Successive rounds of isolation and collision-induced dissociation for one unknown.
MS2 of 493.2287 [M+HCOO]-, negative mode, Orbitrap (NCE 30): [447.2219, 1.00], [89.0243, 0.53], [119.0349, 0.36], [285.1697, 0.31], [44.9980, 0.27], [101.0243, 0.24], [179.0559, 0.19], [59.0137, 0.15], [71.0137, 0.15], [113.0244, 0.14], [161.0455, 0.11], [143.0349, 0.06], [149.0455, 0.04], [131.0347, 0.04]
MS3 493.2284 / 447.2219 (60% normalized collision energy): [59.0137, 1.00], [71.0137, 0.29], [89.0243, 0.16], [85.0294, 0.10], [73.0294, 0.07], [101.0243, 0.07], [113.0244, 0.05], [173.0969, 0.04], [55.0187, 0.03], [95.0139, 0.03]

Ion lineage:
C22H37O12-, minus CH2O2 gives C21H35O10-
- Which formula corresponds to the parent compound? C21H36O10
- Biosynthetic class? Terpenoids; Sesquiterpenoids; Guaiane sesquiterpenoids
- In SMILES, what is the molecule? CC(C)(OC1OC(CO)C(O)C(O)C1O)C1CCC(O)(CO)C2CC(=O)C(C)(O)C2C1
- Assigned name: Atractyloside A
- Most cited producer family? Asteraceae
